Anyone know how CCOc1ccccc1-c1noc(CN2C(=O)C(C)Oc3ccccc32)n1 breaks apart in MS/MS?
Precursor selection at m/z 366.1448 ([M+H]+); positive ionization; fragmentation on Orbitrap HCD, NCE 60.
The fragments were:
[103.054, 5] C8H7+
[107.049, 2] C7H7O+
[120.044, 78] C7H6NO+
[120.081, 3] C8H10N+
[121.064, 2] C8H9O+
[131.049, 9] C9H7O+
[148.075, 100] C9H10NO+
